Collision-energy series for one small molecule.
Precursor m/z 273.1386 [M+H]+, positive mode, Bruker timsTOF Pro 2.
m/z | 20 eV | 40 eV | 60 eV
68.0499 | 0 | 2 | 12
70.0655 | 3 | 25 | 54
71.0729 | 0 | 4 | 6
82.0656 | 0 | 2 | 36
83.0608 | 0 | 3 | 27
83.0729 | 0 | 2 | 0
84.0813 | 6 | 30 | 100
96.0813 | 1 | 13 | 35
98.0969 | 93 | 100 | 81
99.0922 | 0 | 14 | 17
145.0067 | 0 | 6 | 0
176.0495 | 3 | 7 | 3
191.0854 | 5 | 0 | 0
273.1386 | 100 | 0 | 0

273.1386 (C11H21N4O2S+) rules the low-energy spectrum, and 84.0813 (C5H10N+) rules the high-energy one.
Fragments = 99.0922 C5H11N2+, 98.0969 C6H12N+, 96.0813 C6H10N+, 84.0813 C5H10N+, 83.0608 C4H7N2+, 82.0656 C5H8N+, 70.0655 C4H8N+, 68.0499 C4H6N+
Formula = C11H20N4O2S
Smiles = CN1CCCC(N(C)S(=O)(=O)c2cn(C)cn2)C1
Name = N,1-dimethyl-N-(1-methylpiperidin-3-yl)-1H-imidazole-4-sulfonamide
